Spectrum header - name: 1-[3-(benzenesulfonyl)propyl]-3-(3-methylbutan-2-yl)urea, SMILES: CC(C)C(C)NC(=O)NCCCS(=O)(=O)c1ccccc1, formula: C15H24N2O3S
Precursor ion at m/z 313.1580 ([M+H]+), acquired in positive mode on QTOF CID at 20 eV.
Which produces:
30-100%: m/z 183.048 [C9H11O2S+],200.075 [C9H14NO2S+]
5-30%: m/z 202.071
0-5%: m/z 141.000 [C6H5O2S+],185.045
Ion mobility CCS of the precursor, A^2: 175.3
